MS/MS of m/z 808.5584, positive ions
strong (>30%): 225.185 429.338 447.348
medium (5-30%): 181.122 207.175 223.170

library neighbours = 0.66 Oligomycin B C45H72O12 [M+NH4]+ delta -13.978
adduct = [M+NH4]+
formula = C45H74O11
class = Phenylpropanoids and polyketides / Macrolides and analogues
np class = Polyketides > Macrolides
groups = lactone, ketone, alcohol
smiles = CCC1C=CC=CCC(C)C(O)C(C)(O)C(=O)C(C)C(O)C(C)C(=O)C(C)C(O)C(C)C=CC(=O)OC2C(C)C(CC1)OC1(CCC(C)C(CC(C)O)O1)C2C
name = Oligomycin A
reported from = Streptomyces avermitilis, Streptomyces libani and 9 more
instrument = Orbitrap ID-X
collision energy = NCE 15
